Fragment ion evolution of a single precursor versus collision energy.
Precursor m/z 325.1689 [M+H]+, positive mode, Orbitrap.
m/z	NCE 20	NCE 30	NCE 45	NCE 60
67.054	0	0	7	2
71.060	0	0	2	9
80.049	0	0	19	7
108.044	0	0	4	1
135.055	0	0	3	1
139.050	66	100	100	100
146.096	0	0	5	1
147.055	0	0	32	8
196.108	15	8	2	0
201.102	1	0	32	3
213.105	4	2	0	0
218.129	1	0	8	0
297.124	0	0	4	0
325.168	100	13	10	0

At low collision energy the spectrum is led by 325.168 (C15H25N4O2S+); at high energy, 139.050 (C6H7N2O2+) takes over.
formula	C15H24N4O2S
smiles	COc1nn(C)cc1C(=O)N1CCCN(C2CCSC2)CC1
